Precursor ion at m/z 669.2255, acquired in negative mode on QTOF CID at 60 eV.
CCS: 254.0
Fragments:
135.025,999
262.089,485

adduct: [2M-H]-
formula: C17H18FNO5
fragments: 135.025 C8H4FO-
smiles: O=C(O)CCN(C(=O)c1cc2cc(F)ccc2o1)C1CCOCC1
